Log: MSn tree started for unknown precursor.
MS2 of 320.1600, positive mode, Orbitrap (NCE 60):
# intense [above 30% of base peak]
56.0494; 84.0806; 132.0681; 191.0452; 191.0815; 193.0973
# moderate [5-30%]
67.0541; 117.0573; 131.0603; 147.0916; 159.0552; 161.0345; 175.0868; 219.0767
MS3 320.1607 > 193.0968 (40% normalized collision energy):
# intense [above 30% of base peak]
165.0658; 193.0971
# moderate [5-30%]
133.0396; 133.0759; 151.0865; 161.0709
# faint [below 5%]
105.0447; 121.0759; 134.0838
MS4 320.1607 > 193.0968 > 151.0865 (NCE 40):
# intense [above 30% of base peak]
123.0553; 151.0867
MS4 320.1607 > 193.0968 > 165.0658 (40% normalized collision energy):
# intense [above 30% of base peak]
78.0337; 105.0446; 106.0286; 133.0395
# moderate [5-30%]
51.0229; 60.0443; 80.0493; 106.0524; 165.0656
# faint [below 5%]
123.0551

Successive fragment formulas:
C16H22N3O4+ -(C6H9NO2)-> C10H13N2O2+ -(C2H2O)-> C8H11N2O+
C16H22N3O4+ -(C6H9NO2)-> C10H13N2O2+ -(C2H4)-> C8H9N2O2+
Q: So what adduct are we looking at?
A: [M+H]+
Q: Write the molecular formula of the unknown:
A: C16H21N3O4
Q: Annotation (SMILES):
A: COC(=O)c1cnc2c(c1)CCCN2C(=O)N1CCCC(O)C1
